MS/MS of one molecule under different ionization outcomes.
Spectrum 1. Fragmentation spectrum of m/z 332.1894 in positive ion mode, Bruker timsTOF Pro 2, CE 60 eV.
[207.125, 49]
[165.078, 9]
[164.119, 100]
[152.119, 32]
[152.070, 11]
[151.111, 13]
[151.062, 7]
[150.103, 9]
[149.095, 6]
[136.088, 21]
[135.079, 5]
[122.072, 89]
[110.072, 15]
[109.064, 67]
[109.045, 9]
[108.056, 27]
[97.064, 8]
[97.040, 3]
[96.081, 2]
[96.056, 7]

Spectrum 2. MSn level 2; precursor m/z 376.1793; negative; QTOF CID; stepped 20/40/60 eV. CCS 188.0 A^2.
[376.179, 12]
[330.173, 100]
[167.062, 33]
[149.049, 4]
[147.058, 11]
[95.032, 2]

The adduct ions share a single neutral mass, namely 331.1821 from 332.1894 as [M+H]+, 331.1811 from 376.1793 as [M+HCOO]-.
{"formula": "C17H22FN5O", "fragments": "from the [M+HCOO]- precursor, 330.173 C17H21FN5O-", "smiles": "O=C(NCCc1nnc2n1CCCCC2)NCc1ccccc1F"}
